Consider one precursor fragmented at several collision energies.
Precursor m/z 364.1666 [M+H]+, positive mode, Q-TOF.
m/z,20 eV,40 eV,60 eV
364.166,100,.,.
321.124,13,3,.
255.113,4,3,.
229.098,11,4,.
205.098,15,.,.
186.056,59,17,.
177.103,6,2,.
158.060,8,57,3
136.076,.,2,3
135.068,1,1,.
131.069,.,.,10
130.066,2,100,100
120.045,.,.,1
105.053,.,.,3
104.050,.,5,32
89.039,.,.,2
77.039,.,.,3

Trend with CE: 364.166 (C21H22N3O3+) dominant early, 130.066 (C9H8N+) dominant late.
Formula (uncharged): C21H21N3O3. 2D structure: Cc1nc(-c2ccccc2)oc1C(=O)N1CCN(c2ccc(O)cc2)CC1. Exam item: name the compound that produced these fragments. 4-[4-(4-methyl-2-phenyl-1,3-oxazole-5-carbonyl)piperazin-1-yl]phenol.
